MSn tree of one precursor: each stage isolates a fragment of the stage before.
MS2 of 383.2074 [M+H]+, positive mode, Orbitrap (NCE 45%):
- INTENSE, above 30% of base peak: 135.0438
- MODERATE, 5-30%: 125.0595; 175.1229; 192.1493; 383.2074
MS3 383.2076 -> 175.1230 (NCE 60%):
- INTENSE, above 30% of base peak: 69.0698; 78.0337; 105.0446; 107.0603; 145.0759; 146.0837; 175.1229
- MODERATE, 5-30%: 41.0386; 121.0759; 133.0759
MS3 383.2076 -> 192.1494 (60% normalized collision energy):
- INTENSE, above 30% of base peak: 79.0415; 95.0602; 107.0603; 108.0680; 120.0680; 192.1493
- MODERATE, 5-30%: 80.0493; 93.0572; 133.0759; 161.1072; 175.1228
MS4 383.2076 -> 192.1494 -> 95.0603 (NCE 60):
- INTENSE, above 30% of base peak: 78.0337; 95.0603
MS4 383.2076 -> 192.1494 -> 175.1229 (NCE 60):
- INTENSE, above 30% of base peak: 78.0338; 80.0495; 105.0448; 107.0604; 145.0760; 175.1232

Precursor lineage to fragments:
C21H27N4O3+ -(C10H12N2O3)-> C11H15N2+
C21H27N4O3+ -(C10H9NO3)-> C11H18N3+ -(C6H11N)-> C5H7N2+
C21H27N4O3+ -(C10H9NO3)-> C11H18N3+ -(H3N)-> C11H15N2+
Formula	C21H26N4O3
Smiles	COc1cccc(C(=O)NCC(=O)NCC2CCN(c3ccncc3)CC2)c1
